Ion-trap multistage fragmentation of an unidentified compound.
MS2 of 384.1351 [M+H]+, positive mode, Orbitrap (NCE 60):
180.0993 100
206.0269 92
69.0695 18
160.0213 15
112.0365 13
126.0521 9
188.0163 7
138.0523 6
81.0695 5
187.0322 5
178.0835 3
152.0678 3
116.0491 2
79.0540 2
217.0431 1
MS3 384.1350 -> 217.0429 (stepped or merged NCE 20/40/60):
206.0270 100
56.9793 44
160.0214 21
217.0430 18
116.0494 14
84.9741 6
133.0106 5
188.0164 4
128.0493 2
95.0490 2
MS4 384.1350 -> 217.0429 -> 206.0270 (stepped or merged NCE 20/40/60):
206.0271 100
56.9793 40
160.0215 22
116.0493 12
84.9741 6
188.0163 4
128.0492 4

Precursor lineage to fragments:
C18H21F3N3OS+ -(C7H12F3N)-> C11H9N2OS+
Proposed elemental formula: C18H20F3N3OS
Structure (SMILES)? O=C(NCC1CCN(CC(F)(F)F)CC1)c1csc(-c2ccccc2)n1
